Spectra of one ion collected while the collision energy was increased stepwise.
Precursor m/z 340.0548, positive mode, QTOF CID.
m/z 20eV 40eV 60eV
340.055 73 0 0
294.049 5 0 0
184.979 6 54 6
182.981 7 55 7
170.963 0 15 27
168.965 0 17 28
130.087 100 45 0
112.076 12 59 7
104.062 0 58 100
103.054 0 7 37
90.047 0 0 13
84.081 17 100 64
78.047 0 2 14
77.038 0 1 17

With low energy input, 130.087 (C6H12NO2+) is the prominent product ion; with high energy input, 104.062 (C8H8+) is.
1. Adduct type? [M+H]+
2. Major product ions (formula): 182.981 C8H8Br+; 168.965 C7H6Br+; 130.087 C6H12NO2+; 112.076 C6H10NO+; 104.062 C8H8+; 103.054 C8H7+; 90.047 C7H6+; 84.081 C5H10N+
3. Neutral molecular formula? C15H18BrNO3
4. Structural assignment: CC1(C(=O)O)CCN(C(=O)CCc2ccccc2Br)C1
